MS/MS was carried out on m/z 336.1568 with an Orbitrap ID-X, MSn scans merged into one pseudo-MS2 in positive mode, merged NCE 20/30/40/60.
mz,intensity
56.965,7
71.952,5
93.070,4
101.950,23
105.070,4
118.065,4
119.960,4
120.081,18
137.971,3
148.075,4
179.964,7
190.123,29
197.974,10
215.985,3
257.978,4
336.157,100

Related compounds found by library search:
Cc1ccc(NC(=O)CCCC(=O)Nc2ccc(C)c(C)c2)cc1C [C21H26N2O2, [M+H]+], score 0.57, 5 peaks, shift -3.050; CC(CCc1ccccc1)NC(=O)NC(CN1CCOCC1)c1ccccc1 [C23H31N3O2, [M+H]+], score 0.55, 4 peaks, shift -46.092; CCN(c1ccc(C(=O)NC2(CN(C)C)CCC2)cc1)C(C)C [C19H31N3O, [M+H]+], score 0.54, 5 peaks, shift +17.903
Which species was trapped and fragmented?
[M+Na]+
Formula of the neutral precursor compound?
C19H23NO3
Molecular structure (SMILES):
COc1ccccc1OCCCC(=O)Nc1ccc(C)c(C)c1
